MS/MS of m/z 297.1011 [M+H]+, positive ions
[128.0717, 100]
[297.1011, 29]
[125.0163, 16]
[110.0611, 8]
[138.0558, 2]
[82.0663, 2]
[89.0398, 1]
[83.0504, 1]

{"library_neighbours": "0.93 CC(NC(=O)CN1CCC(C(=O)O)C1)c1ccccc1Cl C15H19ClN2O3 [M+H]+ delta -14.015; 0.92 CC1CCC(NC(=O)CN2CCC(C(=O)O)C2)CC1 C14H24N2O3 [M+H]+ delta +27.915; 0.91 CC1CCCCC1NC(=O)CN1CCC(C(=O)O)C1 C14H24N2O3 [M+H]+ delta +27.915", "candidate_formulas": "C10H10F2N8O (-2.5 ppm), C14H17ClN2O3 (+3.6 ppm), C14H17ClF4 (-5.6 ppm), C8H18ClN6O2P (+7.0 ppm); 41 CHNOPSFCl formulas within 10 ppm", "formula": "C14H17ClN2O3", "precursor_ion": "C14H18ClN2O3+", "fragments": "128.0717 C6H10NO2+; 125.0163 C7H6Cl+; 110.0611 C6H8NO+", "groups": "carboxylic acid, amide, tertiary amine, benzene ring, pyrrolidine, aryl chloride", "smiles": "O=C(CN1CCC(C(=O)O)C1)NCc1ccc(Cl)cc1", "name": "1-({[(4-chlorophenyl)methyl]carbamoyl}methyl)pyrrolidine-3-carboxylic acid", "instrument": "Bruker timsTOF Pro 2", "collision_energy": "stepped 20/40/60 eV", "ccs": "175.5"}
